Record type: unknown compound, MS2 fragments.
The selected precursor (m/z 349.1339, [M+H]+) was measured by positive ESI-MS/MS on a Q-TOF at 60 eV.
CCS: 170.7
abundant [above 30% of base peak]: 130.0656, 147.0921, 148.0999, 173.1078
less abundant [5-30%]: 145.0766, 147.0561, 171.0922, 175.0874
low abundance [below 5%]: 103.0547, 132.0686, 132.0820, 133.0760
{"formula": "C16H20N4O3S", "smiles": "CC(=O)Nc1cccc2c1N(S(=O)(=O)c1cn(C)c(C)n1)CCC2"}
